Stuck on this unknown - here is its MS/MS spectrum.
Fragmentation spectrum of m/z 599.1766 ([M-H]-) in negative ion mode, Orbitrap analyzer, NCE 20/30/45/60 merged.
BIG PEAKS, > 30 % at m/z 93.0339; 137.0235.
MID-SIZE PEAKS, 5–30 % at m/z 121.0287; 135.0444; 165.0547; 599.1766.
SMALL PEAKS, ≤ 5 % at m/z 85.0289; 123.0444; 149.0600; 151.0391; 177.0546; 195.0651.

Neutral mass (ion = [M-H]-): 599.1766 + 1.0073 = 600.1839 Da.
5 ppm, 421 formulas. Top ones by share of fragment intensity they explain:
C20H30F2N6O13 0.0 ppm, 100%
C26H36F4O7S2 0.0 ppm, 100%
C16H26F6N10O8 -0.1 ppm, 100%
C30H32O13 -0.7 ppm, 100%
Tied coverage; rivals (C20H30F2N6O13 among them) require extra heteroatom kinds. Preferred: C30H32O13, -0.7 ppm, RDBE 15.
Candidate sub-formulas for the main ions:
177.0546 C10H9O3-, loss of C20H22O10
165.0547 C9H9O3-, loss of C21H22O10
137.0235 C7H5O3-, loss of C23H26O10
135.0444 C8H7O2-, loss of C22H24O11
121.0287 C7H5O2-, loss of C23H26O11
93.0339 C6H5O-, loss of C24H26O12
Structural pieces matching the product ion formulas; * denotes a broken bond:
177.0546 *C(O)C(*)COC(=O)c1ccccc1
137.0235 *OC(=O)c1ccc(O)cc1
135.0444 *COC(=O)c1ccccc1
93.0339 *c1ccc(O)cc1
NPClassifier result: Terpenoids / Monoterpenoids / Pinane monoterpenoids
Hit: Benzoyloxypaeoniflorin, C30H32O13, CC12CC3(O)OC(O1)C1(COC(=O)c4ccc(O)cc4)C3CC21OC1OC(COC(=O)c2ccccc2)C(O)C(O)C1O
FYI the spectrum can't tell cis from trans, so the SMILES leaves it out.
